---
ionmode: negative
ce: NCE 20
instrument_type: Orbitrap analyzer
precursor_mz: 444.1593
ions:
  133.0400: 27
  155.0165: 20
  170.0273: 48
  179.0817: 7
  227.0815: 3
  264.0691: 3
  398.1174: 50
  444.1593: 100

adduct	[M-H]-
formula	C22H27N3O5S
smiles	CCOC(=O)Nc1ccc(NC(=O)C2CCN(S(=O)(=O)c3ccc(C)cc3)CC2)cc1
